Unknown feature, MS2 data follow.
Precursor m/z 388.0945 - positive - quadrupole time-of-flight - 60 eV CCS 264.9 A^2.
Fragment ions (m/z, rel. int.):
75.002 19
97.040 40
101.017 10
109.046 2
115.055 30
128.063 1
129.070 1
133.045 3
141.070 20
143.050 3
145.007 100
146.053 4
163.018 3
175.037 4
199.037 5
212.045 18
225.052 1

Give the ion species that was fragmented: [M+H]+
Monoisotopic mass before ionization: 387.0864
Precursor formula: C16H17F3N3O3S+
Peak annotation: 199.037 C10H6F3O+, 145.007 C4H5N2O2S+, 143.050 C10H7O+, 141.070 C11H9+
Fragment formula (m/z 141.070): C11H9+
Single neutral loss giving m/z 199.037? C6H11N3O2S
Which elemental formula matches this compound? C16H16F3N3O3S
What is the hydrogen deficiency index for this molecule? 9
Key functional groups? sulfonamide; benzene ring; pyrazole; trifluoromethyl
Any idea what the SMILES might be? Cn1ccc(S(=O)(=O)N2CC=C(c3cccc(OC(F)(F)F)c3)CC2)n1
